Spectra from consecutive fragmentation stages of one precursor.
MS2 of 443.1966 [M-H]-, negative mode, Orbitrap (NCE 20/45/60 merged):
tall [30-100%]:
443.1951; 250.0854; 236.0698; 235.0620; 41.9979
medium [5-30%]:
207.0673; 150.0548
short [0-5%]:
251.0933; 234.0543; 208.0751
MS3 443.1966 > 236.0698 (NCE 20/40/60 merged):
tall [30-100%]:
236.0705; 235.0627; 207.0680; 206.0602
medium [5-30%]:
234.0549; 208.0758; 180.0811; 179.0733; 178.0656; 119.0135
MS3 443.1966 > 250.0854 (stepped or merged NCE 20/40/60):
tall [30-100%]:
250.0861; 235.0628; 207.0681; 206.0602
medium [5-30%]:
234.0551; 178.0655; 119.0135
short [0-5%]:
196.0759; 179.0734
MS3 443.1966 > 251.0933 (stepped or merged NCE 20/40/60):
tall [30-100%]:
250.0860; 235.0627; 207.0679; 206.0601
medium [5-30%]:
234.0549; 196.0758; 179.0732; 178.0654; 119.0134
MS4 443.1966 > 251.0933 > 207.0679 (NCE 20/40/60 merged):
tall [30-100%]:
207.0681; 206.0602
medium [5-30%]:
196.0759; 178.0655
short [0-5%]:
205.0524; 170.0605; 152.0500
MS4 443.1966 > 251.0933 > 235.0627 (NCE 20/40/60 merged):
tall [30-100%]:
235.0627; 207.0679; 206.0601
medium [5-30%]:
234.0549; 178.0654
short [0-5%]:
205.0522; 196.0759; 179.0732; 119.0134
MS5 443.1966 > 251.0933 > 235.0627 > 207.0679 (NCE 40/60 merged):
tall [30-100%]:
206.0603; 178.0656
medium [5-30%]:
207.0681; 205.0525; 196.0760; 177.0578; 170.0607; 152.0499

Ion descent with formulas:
C27H27N2O4- -(C11H15NO2)-> C16H12NO2-
C27H27N2O4- -(C11H14NO2)-> C16H13NO2- -(C2H4O)-> C14H9NO-
C27H27N2O4- -(C11H14NO2)-> C16H13NO2- -(CH4)-> C15H9NO2- -(CO)-> C14H9NO-
Which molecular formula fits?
C27H28N2O4
Can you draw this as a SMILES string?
O(C)c1cc(C(CNC(=O)c2ccccc2OC)c2c[nH]c3ccccc23)ccc1OCC
